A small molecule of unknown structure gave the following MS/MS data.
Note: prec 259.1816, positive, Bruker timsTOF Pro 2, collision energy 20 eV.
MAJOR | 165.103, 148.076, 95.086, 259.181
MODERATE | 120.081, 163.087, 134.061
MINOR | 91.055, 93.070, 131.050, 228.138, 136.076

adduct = [M+H]+
precursor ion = C16H23N2O+
fragments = 165.103 C9H13N2O+, 163.087 C9H11N2O+, 148.076 C9H10NO+, 134.061 C8H8NO+, 120.081 C8H10N+, 95.086 C7H11+, 91.055 C7H7+
formula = C16H22N2O
groups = amide; secondary amine; benzene ring
smiles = CNC(=O)c1ccc(CNC23CCCCC2C3)cc1
